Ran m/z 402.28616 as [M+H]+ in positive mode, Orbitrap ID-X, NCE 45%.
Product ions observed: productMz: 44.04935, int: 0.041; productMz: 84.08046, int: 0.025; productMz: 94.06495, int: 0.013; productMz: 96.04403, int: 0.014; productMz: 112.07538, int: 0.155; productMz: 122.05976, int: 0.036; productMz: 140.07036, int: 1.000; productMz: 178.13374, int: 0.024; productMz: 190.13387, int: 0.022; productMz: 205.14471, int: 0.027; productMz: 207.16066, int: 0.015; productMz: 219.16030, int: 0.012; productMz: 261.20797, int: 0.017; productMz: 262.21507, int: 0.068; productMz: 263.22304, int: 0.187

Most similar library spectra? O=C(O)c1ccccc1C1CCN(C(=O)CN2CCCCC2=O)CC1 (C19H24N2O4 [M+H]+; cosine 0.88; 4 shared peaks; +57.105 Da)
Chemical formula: C22H35N5O2
Total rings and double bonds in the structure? 8
Predicted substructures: amide, lactam, piperidine, pyrimidine
What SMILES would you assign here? Cc1cc(CN(CC(C)C)C(=O)C2CCN(C)C(=O)C2)nc(N2CCCCC2)n1
